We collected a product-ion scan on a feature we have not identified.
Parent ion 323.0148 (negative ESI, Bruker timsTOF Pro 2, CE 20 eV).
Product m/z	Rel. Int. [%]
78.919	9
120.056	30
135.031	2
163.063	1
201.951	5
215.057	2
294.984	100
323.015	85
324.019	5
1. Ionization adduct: [M-H]-
2. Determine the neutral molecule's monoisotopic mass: 324.0222
3. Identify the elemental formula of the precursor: C12H12BrN4O2-
4. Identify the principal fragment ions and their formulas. 294.984 C10H8BrN4O2-, 201.951 C6H5BrNO2-, 120.056 C6H6N3-, 78.919 Br-
5. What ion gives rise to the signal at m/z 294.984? C10H8BrN4O2-
6. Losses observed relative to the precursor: C2H4 (ethylene) to 294.984
7. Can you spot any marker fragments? 78.919 = bromide
8. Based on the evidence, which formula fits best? C12H13BrN4O2
9. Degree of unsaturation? 8
10. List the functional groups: amide, furan, aryl bromide
11. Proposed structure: Cc1cc(Br)oc1C(=O)NC1(c2nnc[nH]2)CCC1
12. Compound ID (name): 5-bromo-3-methyl-N-[1-(4H-1,2,4-triazol-3-yl)cyclobutyl]furan-2-carboxamide
